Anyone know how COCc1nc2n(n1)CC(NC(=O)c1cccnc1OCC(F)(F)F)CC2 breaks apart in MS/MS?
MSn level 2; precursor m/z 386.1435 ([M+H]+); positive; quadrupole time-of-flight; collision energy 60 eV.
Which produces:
m/z 77.040 (4) / m/z 78.035 (3) / m/z 80.050 (4) / m/z 93.045 (2) / m/z 96.025 (8) / m/z 106.066 (2) / m/z 107.061 (3) / m/z 124.020 (2) / m/z 134.072 (100) / m/z 159.092 (6) / m/z 176.032 (7) / m/z 204.028 (20)
Ion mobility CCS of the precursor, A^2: 183.2
